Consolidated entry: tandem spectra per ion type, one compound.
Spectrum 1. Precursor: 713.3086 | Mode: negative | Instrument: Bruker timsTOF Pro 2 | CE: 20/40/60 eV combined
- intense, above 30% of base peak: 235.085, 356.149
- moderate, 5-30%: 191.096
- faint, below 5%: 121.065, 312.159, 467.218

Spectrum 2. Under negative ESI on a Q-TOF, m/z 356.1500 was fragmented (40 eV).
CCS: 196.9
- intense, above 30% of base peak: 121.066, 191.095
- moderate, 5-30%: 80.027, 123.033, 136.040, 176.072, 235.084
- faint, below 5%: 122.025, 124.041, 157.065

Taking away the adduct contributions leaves 357.1579 from 713.3086 as [2M-H]-, 357.1573 from 356.1500 as [M-H]-.
Based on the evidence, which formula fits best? C20H23NO5. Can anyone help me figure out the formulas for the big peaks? from the [2M-H]- precursor, 356.149 C20H22NO5-, 312.159 C19H22NO3-, 191.096 C11H13NO2-. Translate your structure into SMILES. Cc1ccc(OCc2ccc(C(=O)N3CCCC(C(=O)O)C3)o2)c(C)c1.
